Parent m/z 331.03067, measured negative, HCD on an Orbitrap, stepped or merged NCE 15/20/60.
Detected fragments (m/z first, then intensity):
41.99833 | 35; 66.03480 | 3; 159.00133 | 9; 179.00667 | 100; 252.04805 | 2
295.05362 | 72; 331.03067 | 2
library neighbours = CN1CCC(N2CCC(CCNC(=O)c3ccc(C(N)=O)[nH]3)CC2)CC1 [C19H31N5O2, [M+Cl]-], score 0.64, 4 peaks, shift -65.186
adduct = [M+Cl]-
neutral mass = 296.0620
formula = C10H11F3N2O5
fragments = 295.05362 C10H10F3N2O5-; 159.00133 C5HF2N2O2-; 41.99833 CNO-
neutral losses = ClH (hydrogen chloride) to 295.05362
class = Pyrimidine 2-deoxyribonucleosides
groups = alcohol; pyrimidine; trifluoromethyl
smiles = OC1CC(n2cc(C(F)(F)F)c(=O)[nH]c2=O)OC1CO
name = Trifluridine
